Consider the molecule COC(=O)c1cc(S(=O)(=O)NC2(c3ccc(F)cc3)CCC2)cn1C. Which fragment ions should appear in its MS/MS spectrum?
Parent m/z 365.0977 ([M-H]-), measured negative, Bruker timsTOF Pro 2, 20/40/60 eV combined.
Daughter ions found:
m/z 365.098, h 24 / m/z 337.067, h 100 / m/z 307.019, h 6 / m/z 202.018, h 7 / m/z 162.043, h 2 / m/z 138.056, h 15 / m/z 137.048, h 3 / m/z 123.033, h 3 / m/z 120.025, h 3
